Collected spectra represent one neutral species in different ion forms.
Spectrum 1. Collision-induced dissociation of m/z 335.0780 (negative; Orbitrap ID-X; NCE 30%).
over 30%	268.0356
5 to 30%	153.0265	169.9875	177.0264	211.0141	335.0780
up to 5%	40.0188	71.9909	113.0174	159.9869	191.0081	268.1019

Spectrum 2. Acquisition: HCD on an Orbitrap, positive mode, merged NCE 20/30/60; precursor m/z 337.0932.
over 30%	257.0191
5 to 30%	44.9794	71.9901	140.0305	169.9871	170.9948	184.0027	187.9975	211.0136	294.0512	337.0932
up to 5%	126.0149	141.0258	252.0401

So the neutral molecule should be 336.0853 from 335.0780 as [M-H]-; 336.0859 from 337.0932 as [M+H]+.
FORMULA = C15H14F2N4OS
FRAGMENTS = from the [M-H]- precursor, 211.0141 C9H5F2N2S-
SMILES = CC(C#N)CN(C)C(=O)c1csc(Nc2cc(F)cc(F)c2)n1
